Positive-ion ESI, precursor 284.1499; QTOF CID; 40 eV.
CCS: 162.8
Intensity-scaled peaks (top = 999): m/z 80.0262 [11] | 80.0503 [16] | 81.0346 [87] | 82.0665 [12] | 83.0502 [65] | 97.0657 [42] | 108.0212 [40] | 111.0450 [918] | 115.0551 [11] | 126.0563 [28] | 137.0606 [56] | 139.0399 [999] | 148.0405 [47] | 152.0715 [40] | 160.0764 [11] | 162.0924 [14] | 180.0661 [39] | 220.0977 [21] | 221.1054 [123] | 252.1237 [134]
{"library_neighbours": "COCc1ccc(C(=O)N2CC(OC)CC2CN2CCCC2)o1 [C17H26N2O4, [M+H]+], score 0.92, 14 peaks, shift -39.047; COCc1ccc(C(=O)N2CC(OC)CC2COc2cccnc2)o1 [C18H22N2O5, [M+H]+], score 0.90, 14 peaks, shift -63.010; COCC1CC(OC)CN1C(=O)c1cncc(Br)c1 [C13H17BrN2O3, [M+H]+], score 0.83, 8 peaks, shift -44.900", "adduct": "[M+H]+", "candidate_formulas": "C10H17F4N5 (+2.2 ppm), C14H21NO5 (+2.3 ppm), C12H26FNOS2 (-4.8 ppm), C9H22ClN5O3 (+5.3 ppm); 15 CHNOPSFCl formulas within 10 ppm", "formula": "C14H21NO5", "neutral_losses": "CH4O (methanol) to 252.1237", "groups": "amide; methoxy; pyrrolidine; furan", "smiles": "COCc1ccc(C(=O)N2CC(OC)CC2COC)o1", "name": "(2S,4R)-4-methoxy-2-(methoxymethyl)-1-[5-(methoxymethyl)furan-2-carbonyl]pyrrolidine"}
